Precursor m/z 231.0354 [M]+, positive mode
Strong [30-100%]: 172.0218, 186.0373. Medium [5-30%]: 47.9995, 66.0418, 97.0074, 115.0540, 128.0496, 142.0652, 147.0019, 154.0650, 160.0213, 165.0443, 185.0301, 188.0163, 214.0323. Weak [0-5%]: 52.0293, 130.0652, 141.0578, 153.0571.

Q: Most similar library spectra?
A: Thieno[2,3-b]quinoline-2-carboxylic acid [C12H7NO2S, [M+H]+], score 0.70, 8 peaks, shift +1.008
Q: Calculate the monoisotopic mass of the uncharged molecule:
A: 231.0354
Q: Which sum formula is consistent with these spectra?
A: C12H9NO2S
Q: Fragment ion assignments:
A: 186.0373 C11H8NS+; 185.0301 C11H7NS+; 172.0218 C10H6NS+
Q: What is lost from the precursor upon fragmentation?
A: CH2O2 (formic acid (or H2O + CO)) to 185.0301
Q: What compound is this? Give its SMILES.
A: Cn1c2ccccc2c2cc(C(=O)O)sc21
Q: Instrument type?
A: Orbitrap ID-X
Q: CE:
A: NCE 60%
